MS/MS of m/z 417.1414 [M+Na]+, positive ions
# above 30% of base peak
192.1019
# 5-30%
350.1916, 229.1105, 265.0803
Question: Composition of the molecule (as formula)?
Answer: C22H22N2O5
Question: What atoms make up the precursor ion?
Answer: C22H22N2NaO5+
Question: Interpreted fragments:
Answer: 192.1019 C11H14NO2+
Question: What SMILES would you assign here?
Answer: COc1cc2c(cc1OC)C(CC(=O)O)N(C(=O)c1cc3ccccc3[nH]1)CC2
Question: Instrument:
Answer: Bruker timsTOF Pro 2
Question: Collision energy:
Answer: 40 eV
Question: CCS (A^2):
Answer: 212.4
